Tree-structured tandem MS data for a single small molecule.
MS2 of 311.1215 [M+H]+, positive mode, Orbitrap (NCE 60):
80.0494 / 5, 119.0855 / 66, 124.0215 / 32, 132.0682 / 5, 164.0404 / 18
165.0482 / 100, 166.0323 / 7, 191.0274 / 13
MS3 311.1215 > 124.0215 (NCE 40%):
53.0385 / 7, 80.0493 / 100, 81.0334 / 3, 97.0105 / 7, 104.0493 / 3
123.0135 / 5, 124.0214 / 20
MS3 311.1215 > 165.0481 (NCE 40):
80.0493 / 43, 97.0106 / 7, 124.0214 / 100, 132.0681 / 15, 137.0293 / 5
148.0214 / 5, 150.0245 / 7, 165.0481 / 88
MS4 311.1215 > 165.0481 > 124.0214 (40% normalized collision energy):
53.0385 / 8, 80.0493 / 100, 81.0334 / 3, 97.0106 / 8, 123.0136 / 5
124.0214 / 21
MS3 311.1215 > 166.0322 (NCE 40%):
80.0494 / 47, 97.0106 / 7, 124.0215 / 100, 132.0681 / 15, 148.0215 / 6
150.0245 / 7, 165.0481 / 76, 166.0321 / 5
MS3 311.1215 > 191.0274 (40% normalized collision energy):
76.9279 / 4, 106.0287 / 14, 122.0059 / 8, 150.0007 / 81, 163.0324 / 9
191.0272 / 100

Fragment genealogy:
C18H19N2OS+ -(C10H10O)-> C8H9N2S+ -(C2H3N)-> C6H6NS+
C18H19N2OS+ -(C9H12)-> C9H7N2OS+
Top-ranked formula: C18H18N2OS. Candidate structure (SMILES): Cc1ccc(CC(=O)Nc2ccc3sc(C)nc3c2)c(C)c1.
